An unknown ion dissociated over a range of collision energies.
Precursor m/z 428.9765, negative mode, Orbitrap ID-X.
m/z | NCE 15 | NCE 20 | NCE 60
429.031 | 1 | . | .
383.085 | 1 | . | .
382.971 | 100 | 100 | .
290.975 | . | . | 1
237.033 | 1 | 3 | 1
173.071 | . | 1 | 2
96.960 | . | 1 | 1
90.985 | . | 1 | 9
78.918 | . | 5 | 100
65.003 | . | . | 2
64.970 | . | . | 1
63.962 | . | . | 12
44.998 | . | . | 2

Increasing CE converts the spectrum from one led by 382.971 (C14H12BrN2O4S-) to one led by 78.918 (Br-).
1. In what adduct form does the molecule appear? [M+HCOO]-
2. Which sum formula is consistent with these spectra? C14H13BrN2O4S
3. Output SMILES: O=C(Nc1cccc(N2CCCS2(=O)=O)c1)c1ccc(Br)o1
